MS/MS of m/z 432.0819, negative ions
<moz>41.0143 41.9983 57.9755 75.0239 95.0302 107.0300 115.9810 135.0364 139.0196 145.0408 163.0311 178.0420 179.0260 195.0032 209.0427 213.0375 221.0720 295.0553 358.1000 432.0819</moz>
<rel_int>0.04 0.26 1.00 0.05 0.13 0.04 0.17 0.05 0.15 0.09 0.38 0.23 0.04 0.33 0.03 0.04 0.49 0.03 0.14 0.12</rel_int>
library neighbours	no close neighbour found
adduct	[M-H]-
neutral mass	433.0896
candidate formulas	C16H24N3O5PS2 (-0.7 ppm), C23H16FN3O3S (-1.1 ppm), C11H16F4N7O5P (+1.2 ppm), C20H14F3N3O5 (+1.4 ppm), C10H21ClF5N7S2 (-3.9 ppm); 137 CHNOPSFCl formulas within 5 ppm
formula	C23H16FN3O3S
precursor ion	C23H15FN3O3S-
smiles	O=C(CSc1nnc(-c2cccc(F)c2)o1)Nc1ccccc1C(=O)c1ccccc1
instrument	Orbitrap ID-X, MSn scans merged into one pseudo-MS2
collision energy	stepped or merged NCE 20/30/40/60
